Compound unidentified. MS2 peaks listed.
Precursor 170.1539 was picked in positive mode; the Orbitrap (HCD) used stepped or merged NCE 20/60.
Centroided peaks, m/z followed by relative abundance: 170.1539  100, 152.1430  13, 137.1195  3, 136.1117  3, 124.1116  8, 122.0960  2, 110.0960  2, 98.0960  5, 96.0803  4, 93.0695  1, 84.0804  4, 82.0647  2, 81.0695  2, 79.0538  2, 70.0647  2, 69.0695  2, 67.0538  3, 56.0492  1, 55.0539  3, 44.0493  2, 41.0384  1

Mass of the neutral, [M+H]+ basis: 170.1539 - 1.0073 = 169.1466 Da
Searching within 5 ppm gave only C10H19NO (-0.2 ppm, RDBE 2), so the assignment is unambiguous.
Consistent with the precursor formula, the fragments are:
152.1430 C10H18N+, loss of water (H2O)
137.1195 C9H15N+, loss of CH5O
136.1117 C9H14N+, loss of CH6O
124.1116 C8H14N+, loss of C2H6O
98.0960 C6H12N+, loss of C4H8O
96.0803 C6H10N+, loss of C4H10O
84.0804 C5H10N+, loss of C5H10O; tetrahydropyridinium (piperidine type)
Compound: Lupinine. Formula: C10H19NO. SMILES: C1CCN2CCCC(CO)C2C1.
NP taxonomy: Alkaloids / Lysine alkaloids
Organisms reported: Lupinus luteus, Lupinus pilosus, Lupinus angustifolius and others
